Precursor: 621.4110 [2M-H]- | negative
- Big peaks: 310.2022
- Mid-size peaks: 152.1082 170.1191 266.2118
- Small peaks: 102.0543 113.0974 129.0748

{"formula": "C17H29NO4", "smiles": "CCC(OC1CCCC(C)C1)C(=O)N1CCC(C(=O)O)CC1", "instrument": "Bruker timsTOF Pro 2", "collision_energy": "60 eV", "ccs": "258.0"}
